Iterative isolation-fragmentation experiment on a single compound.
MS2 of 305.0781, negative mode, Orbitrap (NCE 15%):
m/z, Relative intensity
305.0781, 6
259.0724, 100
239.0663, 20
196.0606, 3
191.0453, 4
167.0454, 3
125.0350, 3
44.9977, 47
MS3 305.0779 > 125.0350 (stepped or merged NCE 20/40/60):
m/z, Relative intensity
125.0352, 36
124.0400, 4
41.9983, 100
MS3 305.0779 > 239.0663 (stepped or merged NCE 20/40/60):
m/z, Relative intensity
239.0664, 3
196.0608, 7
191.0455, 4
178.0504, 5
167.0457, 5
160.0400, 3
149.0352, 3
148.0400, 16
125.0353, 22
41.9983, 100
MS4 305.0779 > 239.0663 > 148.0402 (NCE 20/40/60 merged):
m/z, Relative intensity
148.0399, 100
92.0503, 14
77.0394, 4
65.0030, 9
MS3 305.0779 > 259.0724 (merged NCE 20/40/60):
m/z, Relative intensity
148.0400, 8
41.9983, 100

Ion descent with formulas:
C11H14FN2O7- -(C6H9FO5)-> C5H5N2O2-
C11H14FN2O7- -(CH3FO2)-> C10H11N2O5-
C11H14FN2O7- -(CH2O2)-> C10H12FN2O5-
{"adduct": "[M+HCOO]-", "formula": "C10H13FN2O5", "class": "Nucleosides, nucleotides, and analogues > Pyrimidine nucleosides > Pyrimidine 2-deoxyribonucleosides", "smiles": "Cc1cn(C2OC(CO)C(O)C2F)c(=O)[nH]c1=O", "name": "Clevudine"}
